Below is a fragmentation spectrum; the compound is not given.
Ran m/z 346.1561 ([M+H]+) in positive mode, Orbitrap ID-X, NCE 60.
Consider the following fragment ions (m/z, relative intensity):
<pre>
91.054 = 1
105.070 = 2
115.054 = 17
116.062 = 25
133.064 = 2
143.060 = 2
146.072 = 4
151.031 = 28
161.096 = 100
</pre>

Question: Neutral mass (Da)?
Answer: 345.1496
Question: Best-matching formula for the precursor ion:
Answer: C20H25ClNO2+
Question: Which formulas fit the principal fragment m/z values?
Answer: 161.096 C11H13O+; 151.031 C9H8Cl+; 116.062 C9H8+; 115.054 C9H7+
Question: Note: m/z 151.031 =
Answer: C9H8Cl+
Question: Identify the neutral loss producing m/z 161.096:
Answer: C9H12ClNO
Question: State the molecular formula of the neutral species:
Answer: C20H24ClNO2
Question: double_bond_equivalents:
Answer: 9
Question: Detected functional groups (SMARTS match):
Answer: amide, alcohol, benzene ring, aryl chloride
Question: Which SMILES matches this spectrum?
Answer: CC(C)(C)c1ccc(C(=O)NCCC(O)c2cccc(Cl)c2)cc1
